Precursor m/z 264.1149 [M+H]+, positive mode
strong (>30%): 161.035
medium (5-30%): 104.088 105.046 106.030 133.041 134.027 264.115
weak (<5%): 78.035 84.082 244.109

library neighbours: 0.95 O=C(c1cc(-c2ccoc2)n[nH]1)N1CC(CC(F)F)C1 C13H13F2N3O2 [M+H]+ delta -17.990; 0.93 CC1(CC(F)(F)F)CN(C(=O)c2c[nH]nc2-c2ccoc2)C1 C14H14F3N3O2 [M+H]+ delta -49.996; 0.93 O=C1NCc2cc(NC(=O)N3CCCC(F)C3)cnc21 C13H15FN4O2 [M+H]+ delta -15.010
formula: C13H14FN3O2
fragments: 161.035 C8H5N2O2+, 104.088 C5H11FN+, 84.082 C5H10N+
smiles: CC1(F)CCN(C(=O)c2cc(-c3ccoc3)n[nH]2)C1
instrument: Bruker timsTOF Pro 2
collision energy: 20/40/60 eV combined
ccs: 156.9
